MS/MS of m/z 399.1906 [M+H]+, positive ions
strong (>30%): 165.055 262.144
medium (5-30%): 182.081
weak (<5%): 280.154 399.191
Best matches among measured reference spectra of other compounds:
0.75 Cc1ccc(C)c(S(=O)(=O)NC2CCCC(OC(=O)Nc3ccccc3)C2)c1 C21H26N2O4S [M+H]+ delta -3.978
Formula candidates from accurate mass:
C12H24F2N8O5 (-1.1 ppm), C15H28F6N2OS (+1.7 ppm), C15H23FN8O4 (+1.7 ppm), C22H26N2O5 (-2.1 ppm); 45 CHNOPSFCl formulas within 5 ppm
Molecular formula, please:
C22H26N2O5
Key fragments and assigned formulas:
280.154 C15H22NO4+; 262.144 C15H20NO3+; 182.081 C9H12NO3+; 165.055 C9H9O3+
Annotation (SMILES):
COc1cccc(C(=O)NC2CCCC(OC(=O)Nc3ccccc3)C2)c1OC
Instrument:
Orbitrap ID-X
Energy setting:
NCE 20%
